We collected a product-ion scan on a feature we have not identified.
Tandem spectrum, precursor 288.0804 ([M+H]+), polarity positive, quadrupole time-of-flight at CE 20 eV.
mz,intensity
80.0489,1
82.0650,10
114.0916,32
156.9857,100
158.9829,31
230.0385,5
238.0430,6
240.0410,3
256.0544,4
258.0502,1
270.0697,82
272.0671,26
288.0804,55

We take [M+H]+, so the intact neutral weighs 288.0804 - 1.0073 = 287.0731 Da.
Elemental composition C13H15ClFNO3 (+2.3 ppm, RDBE 6), picked from 41 formulas within 10 ppm.
Interpreting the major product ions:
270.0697 C13H14ClFNO2+, loss of water (H2O)
256.0544 C12H12ClFNO2+, loss of methanol (CH4O)
238.0430 C12H10ClFNO+, loss of CH6O2
230.0385 C10H10ClFNO2+, loss of C3H6O
156.9857 C7H3ClFO+, loss of C6H13NO2
114.0916 C6H12NO+, loss of C7H4ClFO2
82.0650 C5H8N+, loss of C8H8ClFO3
Fragment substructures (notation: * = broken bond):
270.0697 *CC1CC(OC)CN1C(=O)c1ccc(Cl)cc1F
238.0430 *CC1CC(*)CN1C(=O)c1ccc(Cl)cc1F
156.9857 *C(=O)c1ccc(Cl)cc1F
114.0916 *CC1CC(OC)CN1*
Confirmed: COC1CC(CO)N(C(=O)c2ccc(Cl)cc2F)C1 (C13H15ClFNO3).
